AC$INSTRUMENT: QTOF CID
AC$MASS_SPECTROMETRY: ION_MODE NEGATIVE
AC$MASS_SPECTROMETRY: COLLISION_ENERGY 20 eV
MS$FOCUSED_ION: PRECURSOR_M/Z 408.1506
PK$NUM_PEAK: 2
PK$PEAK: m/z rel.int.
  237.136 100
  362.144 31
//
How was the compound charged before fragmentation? [M+HCOO]-
Formula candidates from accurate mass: C14H20F3N5O3 (+1.6 ppm), C13H25ClF3N3O3 (-3.5 ppm), C16H21N5O5 (-5.2 ppm); 71 CHNOPSFCl formulas within 10 ppm
Best-fit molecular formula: C14H20F3N5O3
Proposed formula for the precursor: C15H21F3N5O5-
Functional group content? ester, urea, piperidine, pyrazole, trifluoromethyl
What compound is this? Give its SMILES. CCOC(=O)c1c[nH]n(C2CCN(C(=O)NCC(F)(F)F)CC2)c1=N
Molecule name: ethyl 3-imino-2-{1-[(2,2,2-trifluoroethyl)carbamoyl]piperidin-4-yl}-2,3-dihydro-1H-pyrazole-4-carboxylate
